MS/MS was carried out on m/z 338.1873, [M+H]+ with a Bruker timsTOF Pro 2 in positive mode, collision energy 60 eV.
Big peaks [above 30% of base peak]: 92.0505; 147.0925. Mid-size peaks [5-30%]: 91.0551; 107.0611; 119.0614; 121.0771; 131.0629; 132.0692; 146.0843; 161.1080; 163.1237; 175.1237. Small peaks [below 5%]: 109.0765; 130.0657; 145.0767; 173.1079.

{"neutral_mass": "337.1790", "fragments": "175.1237 C11H15N2+; 147.0925 C9H11N2+; 132.0692 C8H8N2+; 131.0629 C8H7N2+; 92.0505 C6H6N+", "diagnostic_ions": "91.0551 = benzyl/tropylium", "formula": "C20H23N3O2", "rdbe": "11", "groups": "amide; aniline nitrogen; benzene ring; pyridine; piperidine", "smiles": "O=C(NCc1cccnc1N1CCCCC1)C1Cc2ccccc2O1"}
